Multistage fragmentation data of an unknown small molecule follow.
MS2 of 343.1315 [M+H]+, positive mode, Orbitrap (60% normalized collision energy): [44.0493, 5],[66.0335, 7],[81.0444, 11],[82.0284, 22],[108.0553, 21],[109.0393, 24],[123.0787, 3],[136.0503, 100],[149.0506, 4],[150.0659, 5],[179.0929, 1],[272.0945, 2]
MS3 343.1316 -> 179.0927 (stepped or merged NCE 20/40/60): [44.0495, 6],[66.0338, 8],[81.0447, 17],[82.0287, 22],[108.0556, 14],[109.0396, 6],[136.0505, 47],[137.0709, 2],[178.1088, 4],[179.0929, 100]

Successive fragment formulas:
C16H16FN6O2+ -(C8H5FN2O)-> C8H11N4O+
- Proposed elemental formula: C16H15FN6O2
- Connectivity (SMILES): CNC(=O)CN(C)c1ncncc1-c1nc(-c2ccccc2F)no1
